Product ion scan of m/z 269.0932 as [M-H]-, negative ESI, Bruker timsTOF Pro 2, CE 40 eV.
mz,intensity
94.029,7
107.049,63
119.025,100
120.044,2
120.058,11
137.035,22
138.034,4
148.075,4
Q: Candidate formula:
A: C15H14N2O3
Q: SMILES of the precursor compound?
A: c12ccccc1CC(NC(=O)c1ccc(O)nc1)CO2
